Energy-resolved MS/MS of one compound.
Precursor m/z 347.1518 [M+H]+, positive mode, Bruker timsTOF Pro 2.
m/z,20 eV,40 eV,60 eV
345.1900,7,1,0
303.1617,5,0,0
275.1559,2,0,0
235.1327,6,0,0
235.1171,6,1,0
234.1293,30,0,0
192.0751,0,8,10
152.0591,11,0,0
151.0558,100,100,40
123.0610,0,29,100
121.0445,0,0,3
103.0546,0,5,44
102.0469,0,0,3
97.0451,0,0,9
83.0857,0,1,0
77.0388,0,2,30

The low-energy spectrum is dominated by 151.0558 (C9H8FO+), the high-energy spectrum by 123.0610 (C8H8F+).
{"fragments": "234.1293 C14H17FNO+, 192.0751 C9H10N3O2+, 151.0558 C9H8FO+, 123.0610 C8H8F+, 103.0546 C8H7+, 77.0388 C6H5+", "formula": "C17H19FN4O3", "name": "1-[1-(4-fluoro-3,5-dimethylbenzoyl)piperidin-4-yl]-1H-1,2,3-triazole-4-carboxylic acid", "smiles": "Cc1cc(C(=O)N2CCC(n3cc(C(=O)O)nn3)CC2)cc(C)c1F"}
